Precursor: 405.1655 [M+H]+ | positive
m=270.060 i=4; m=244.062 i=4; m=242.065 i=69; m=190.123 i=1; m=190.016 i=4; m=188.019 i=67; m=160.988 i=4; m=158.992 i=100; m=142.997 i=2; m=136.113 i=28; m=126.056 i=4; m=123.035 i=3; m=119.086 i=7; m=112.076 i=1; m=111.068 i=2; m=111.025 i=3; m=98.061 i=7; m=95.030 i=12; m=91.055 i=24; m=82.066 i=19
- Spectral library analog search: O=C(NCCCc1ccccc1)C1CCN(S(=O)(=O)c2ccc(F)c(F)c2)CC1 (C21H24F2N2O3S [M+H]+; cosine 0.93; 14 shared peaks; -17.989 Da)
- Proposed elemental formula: C21H25FN2O3S
- Which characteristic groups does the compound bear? amide; sulfonamide; benzene ring; piperidine; aryl fluoride
- Tentative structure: O=C(NCCCc1ccccc1)C1CCN(S(=O)(=O)c2ccccc2F)CC1
- Title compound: 1-(2-fluorobenzenesulfonyl)-N-(3-phenylpropyl)piperidine-4-carboxamide
- Instrument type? Bruker timsTOF Pro 2
- Which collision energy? 40 eV
- Collision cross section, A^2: 191.8
